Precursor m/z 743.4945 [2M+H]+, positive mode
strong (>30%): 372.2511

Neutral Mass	371.2434
Formula	C19H29N7O
Rdbe	9
Instrument	Bruker timsTOF Pro 2
Collision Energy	20 eV
Ccs	268.6
